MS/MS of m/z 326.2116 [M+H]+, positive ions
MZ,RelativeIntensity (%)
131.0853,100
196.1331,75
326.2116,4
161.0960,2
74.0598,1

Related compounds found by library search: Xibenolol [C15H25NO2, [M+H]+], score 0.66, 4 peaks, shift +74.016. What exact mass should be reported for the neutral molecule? 325.2042. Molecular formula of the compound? C21H27NO2. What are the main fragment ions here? 196.1331 C11H18NO2+; 131.0853 C10H11+. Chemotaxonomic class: Tetralins. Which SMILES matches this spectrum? C(O)(CNC1CCCc2ccccc21)COc1ccccc1CC. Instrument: Orbitrap ID-X. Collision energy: NCE 15.
